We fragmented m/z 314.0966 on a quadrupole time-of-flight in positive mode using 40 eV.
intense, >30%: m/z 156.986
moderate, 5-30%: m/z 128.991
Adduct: [M+H]+
Candidate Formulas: C15H20ClNO2S (-3.2 ppm), C15H17ClFNO3 (+3.9 ppm), C9H17F5NO3P (+8.6 ppm); 52 CHNOPSFCl formulas within 10 ppm
Formula: C15H17ClFNO3
Groups: ester, amide, benzene ring, piperidine, aryl fluoride, aryl chloride
Smiles: O(CC)C(=O)C1CCN(C(=O)c2cc(Cl)ccc2F)CC1
